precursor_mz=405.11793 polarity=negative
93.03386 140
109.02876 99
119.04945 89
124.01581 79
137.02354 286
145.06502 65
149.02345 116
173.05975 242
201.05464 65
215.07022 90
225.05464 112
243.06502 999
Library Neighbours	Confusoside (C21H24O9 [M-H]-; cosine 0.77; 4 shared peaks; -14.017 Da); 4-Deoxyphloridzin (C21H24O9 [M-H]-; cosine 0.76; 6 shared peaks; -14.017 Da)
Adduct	[M-H]-
Formula	C20H22O9
Fragments	243.06502 C14H11O4-, 137.02354 C7H5O3-, 93.03386 C6H5O-
Smiles	OCC1OC(Oc2c(O)cc(O)cc2C=Cc2ccc(O)cc2)C(O)C(O)C1O
Instrument	Orbitrap ID-X
Collision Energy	NCE 60
